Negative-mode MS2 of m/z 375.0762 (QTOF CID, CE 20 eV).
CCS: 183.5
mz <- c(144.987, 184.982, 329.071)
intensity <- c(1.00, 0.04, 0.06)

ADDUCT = [M+HCOO]-
FORMULA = C14H16ClFN2O4
NAME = (2S,4S)-1-[2-(3-chloro-4-fluorophenoxy)acetyl]-4-methoxypyrrolidine-2-carboxamide
SMILES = COC1CC(C(N)=O)N(C(=O)COc2ccc(F)c(Cl)c2)C1
